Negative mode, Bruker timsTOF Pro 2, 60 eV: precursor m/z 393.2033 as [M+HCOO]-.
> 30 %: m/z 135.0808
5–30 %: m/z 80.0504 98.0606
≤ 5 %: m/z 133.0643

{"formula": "C19H28N2O4", "groups": "amide; benzene ring", "smiles": "Cc1cc(C)c(C)c(OCCC(=O)NCC2(C(N)=O)CCOCC2)c1", "name": "4-{[3-(2,3,5-trimethylphenoxy)propanamido]methyl}oxane-4-carboxamide"}
